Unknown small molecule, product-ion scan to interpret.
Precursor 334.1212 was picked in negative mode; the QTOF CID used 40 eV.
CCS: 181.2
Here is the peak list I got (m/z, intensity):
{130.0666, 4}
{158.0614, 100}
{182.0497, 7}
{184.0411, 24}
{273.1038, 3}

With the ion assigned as [M-H]-, the free molecule has mass 334.1212 + 1.0073 = 335.1285.
There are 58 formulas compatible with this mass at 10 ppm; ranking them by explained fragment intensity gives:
C16H18FN3O4 +1.0 ppm, 100%
C9H18FN9O2S -1.0 ppm, 100%
C10H22N7O2PS -2.5 ppm, 100%
C19H17N3O3 +4.4 ppm, 100%
C9H15F2N9O3 +5.6 ppm, 100%
Candidate C19H17N3O3 preferred (+4.4 ppm, RDBE 13); candidates such as C16H18FN3O4 achieve the same coverage only with more heteroatom kinds.
Annotated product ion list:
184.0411 C11H6NO2-, loss of C8H10N2O
182.0497 C11H6N2O-, loss of C8H10NO2
158.0614 C10H8NO-, loss of C9H8N2O2
130.0666 C9H8N-, loss of C10H8N2O3
Confirmed: O=c1[nH]c2ccccc2cc1CC(=O)NC(C(N)=O)c1ccccc1 (C19H17N3O3).
